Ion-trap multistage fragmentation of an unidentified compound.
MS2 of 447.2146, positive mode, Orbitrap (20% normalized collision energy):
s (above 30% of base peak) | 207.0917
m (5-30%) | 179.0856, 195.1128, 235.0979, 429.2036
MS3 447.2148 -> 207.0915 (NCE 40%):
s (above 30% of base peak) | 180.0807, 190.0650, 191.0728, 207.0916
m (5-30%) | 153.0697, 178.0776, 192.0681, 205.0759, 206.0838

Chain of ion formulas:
C24H27N6O3+ -(C10H16N4O3)-> C14H11N2+
ADDUCT	[M+H]+
FORMULA	C24H26N6O3
CLASS	Biphenyls and derivatives
SMILES	CCCc1nc(C(C)(C)O)c(C(=O)O)n1Cc1ccc(-c2ccccc2-c2nn[nH]n2)cc1
NAME	Olmesartan
